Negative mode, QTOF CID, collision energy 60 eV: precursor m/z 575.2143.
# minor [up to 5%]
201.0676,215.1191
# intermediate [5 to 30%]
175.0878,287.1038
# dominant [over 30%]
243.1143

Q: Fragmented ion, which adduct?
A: [2M-H]-
Q: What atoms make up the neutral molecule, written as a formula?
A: C15H16N2O4
Q: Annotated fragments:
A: 287.1038 C15H15N2O4-, 243.1143 C14H15N2O2-, 175.0878 C10H11N2O-
Q: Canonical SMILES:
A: O=C(O)C1CC1C(=O)Nc1cccc(N2CCCC2=O)c1
Q: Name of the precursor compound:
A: 2-{[3-(2-oxopyrrolidin-1-yl)phenyl]carbamoyl}cyclopropane-1-carboxylic acid
